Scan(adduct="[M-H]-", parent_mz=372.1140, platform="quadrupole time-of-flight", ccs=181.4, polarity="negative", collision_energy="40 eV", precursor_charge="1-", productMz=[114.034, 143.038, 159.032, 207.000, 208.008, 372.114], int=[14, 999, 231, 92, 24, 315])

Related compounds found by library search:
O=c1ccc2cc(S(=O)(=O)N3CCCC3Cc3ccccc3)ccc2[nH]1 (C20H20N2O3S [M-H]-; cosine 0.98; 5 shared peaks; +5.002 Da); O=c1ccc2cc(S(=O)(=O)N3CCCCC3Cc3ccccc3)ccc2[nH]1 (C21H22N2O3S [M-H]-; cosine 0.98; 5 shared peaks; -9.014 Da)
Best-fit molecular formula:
C17H19N5O3S
Assign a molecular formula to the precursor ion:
C17H18N5O3S-
Compute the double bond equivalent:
11
Contained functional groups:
sulfonamide; benzene ring; pyridine; piperidine
Deduced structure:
Cn1cnnc1C1CCCN(S(=O)(=O)c2ccc3[nH]c(=O)ccc3c2)C1
